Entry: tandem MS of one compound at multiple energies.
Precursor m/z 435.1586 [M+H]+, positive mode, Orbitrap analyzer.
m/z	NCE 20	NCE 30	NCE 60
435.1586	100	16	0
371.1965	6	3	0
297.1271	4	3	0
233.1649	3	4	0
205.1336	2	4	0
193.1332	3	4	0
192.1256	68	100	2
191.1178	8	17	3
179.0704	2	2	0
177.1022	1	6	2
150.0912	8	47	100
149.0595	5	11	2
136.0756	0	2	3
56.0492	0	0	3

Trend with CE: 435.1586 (C21H27N2O6S+) dominant early, 150.0912 (C9H12NO+) dominant late.
1. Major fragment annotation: 192.1256 C11H16N2O+, 191.1178 C11H15N2O+, 150.0912 C9H12NO+, 149.0595 C9H9O2+
2. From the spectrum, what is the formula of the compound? C21H26N2O6S
3. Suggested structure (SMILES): COc1cccc(N2CCN(S(=O)(=O)CCCOc3ccc4c(c3)OCO4)CC2)c1
